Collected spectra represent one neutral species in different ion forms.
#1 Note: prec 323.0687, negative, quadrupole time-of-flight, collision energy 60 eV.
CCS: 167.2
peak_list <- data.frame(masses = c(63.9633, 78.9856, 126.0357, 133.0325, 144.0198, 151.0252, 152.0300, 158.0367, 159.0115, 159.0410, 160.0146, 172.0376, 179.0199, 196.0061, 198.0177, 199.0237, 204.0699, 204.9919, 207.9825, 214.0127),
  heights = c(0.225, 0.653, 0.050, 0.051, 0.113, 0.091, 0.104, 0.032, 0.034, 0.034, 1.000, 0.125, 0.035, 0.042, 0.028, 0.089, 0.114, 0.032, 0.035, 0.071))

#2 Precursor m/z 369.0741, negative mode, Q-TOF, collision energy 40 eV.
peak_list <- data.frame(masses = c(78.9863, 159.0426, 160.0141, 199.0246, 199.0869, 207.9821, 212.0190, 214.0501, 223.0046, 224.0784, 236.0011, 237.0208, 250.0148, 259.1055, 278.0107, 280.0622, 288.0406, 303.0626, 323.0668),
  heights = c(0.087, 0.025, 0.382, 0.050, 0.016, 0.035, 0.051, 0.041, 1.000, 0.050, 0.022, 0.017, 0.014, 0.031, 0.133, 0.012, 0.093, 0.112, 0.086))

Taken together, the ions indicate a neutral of 324.0760 from 323.0687 as [M-H]-, 324.0759 from 369.0741 as [M+HCOO]-.
Q: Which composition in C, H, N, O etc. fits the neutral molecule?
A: C12H15F3N2O3S
Q: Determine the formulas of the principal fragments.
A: from the [M-H]- precursor, 172.0376 C8H5F3N-, 152.0300 C8H4F2N-, 144.0198 C7H3F3-, 78.9856 CH3O2S-, 63.9633 O2S-
Q: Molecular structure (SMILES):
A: CN(C)C(=O)NCc1cc(C(F)(F)F)cc(S(C)(=O)=O)c1
Q: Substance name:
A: 1-{[3-methanesulfonyl-5-(trifluoromethyl)phenyl]methyl}-3,3-dimethylurea
